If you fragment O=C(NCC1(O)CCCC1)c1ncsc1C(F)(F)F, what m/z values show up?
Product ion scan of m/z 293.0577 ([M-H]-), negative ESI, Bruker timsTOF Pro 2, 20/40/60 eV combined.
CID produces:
151.979 = 100 [C4HF3NS-], 140.071 = 21 [C7H10NO2-], 124.967 = 19, 81.976 = 7 [C3NS-], 88.000 = 7, 293.059 = 5 [C11H12F3N2O2S-], 131.972 = 2 [C4F2NS-]
CCS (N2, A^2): 160.1
